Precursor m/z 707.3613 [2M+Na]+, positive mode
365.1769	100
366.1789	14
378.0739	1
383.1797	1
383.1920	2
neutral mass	342.1867
formula	C16H24F2N4O2
instrument	Bruker timsTOF Pro 2
collision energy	20/40/60 eV combined
ccs	253.1
